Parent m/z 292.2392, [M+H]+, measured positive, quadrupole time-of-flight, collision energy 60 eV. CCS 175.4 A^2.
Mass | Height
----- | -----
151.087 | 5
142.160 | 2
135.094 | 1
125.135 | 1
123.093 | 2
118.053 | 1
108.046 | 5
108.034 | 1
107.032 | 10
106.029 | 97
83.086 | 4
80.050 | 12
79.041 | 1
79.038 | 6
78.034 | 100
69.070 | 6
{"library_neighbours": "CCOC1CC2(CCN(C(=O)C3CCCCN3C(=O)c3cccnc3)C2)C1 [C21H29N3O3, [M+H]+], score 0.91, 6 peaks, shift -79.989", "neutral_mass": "291.2311", "candidate_formulas": "C15H34NO2P (-2.7 ppm), C17H29N3O (+3.0 ppm), C16H34ClNO (-3.3 ppm), C10H26FN9 (+8.3 ppm), C14H33N3OS (-8.6 ppm); 6 CHNOPSFCl formulas within 10 ppm", "formula": "C17H29N3O", "fragments": "108.046 C6H6NO+, 106.029 C6H4NO+, 80.050 C5H6N+, 78.034 C5H4N+, 69.070 C5H9+", "smiles": "CCC(C)(C)C1CCCN1Cc1ccc(C(=O)N(C)C)[nH]1", "name": "N,N-dimethyl-5-{[2-(2-methylbutan-2-yl)pyrrolidin-1-yl]methyl}-1H-pyrrole-2-carboxamide"}
